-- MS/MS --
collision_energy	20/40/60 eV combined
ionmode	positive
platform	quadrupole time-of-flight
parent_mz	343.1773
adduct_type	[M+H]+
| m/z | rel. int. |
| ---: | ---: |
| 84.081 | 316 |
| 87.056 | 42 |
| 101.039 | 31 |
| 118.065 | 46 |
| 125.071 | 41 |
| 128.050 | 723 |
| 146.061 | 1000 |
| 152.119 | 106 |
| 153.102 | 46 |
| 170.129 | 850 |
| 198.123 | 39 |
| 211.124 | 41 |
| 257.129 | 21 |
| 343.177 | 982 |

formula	C18H22N4O3
smiles	O=C1CC(C(=O)N2CCC(N3CCNC3=O)CC2)c2ccccc2N1
